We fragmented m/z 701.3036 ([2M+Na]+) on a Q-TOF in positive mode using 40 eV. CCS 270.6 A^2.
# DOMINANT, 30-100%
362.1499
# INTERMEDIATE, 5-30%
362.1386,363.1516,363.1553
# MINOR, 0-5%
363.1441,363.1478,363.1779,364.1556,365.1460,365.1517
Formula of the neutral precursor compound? C19H21N3O3. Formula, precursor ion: C38H42N6NaO6+.
